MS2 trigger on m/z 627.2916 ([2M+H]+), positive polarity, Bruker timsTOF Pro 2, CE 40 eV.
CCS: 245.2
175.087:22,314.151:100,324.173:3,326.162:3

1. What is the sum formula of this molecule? C17H19N3O3
2. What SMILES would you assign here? O=C(NCc1cc(=O)[nH]c2ccccc12)C12CNCC1COC2
